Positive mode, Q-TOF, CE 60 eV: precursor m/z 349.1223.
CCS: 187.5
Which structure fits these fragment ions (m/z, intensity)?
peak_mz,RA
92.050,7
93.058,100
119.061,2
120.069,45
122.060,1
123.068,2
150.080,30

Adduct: [M+H]+
Formula: C17H20N2O4S
Smiles: COc1c(C)cc(S(=O)(=O)Nc2cnc3c(c2)COCC3)cc1C
Name: 4-methoxy-3,5-dimethyl-N-{5H,7H,8H-pyrano[4,3-b]pyridin-3-yl}benzene-1-sulfonamide
